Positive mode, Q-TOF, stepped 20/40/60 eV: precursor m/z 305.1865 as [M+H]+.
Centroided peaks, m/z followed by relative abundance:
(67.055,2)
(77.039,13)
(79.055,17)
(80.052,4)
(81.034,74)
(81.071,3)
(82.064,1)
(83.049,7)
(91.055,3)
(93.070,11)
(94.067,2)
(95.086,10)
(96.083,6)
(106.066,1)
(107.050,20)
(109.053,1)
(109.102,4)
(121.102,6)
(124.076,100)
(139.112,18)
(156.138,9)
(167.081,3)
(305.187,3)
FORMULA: C17H24N2O3
SMILES: O=C(NC1CC1c1ccco1)NC1CCOCC12CCCC2
